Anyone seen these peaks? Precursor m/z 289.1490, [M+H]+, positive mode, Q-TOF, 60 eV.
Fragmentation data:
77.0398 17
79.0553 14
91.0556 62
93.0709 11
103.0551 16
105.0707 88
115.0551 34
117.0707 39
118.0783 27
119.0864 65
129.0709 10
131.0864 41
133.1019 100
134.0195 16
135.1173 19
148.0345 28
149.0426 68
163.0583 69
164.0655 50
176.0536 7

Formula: C15H20N4S
Smiles: Cc1cc(C)c(C)c(SCc2nnnn2C2CC2)c1C
